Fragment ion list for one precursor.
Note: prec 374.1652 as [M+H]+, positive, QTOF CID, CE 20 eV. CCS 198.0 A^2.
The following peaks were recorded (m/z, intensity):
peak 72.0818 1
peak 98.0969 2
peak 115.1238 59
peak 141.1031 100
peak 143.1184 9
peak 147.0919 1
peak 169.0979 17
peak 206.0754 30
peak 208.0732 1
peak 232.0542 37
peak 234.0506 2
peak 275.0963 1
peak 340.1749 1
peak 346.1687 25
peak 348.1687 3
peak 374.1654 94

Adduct [M+H]+ -> M = 374.1652 - 1.0073 = 373.1579 Da
Only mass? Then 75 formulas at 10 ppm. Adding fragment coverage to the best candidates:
C18H23N5O2S +1.8 ppm, 99%
C13H18F3N9O -1.9 ppm, 98%
C17H25ClFN3O3 +2.9 ppm, 98%
C16H25FN3O4P +3.4 ppm, 98%
C15H21F2N5O4 +4.7 ppm, 98%
Selected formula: C18H23N5O2S (error +1.8 ppm, RDBE 10).
Fragment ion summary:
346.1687 C17H24N5OS+, loss of carbon monoxide (CO)
232.0542 C11H10N3OS+, loss of C7H14N2O
206.0754 C10H12N3S+, loss of C8H12N2O2
141.1031 C7H13N2O+, loss of C11H11N3OS
115.1238 C6H15N2+, loss of C12H9N3O2S
Compound: Cc1cc(C)cc(-c2nnc(NC(=O)N3CCNC(=O)C3C(C)C)s2)c1; Formula: C18H23N5O2S
